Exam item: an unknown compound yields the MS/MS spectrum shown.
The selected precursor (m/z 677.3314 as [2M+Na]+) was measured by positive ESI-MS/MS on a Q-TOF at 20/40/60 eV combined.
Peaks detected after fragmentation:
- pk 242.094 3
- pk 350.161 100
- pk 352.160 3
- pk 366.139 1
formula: C17H21N5O2
smiles: COC1CC(CNC(=O)c2cccnc2)N(c2cc(C)ncn2)C1
name: N-{[(2S,4S)-4-methoxy-1-(6-methylpyrimidin-4-yl)pyrrolidin-2-yl]methyl}pyridine-3-carboxamide
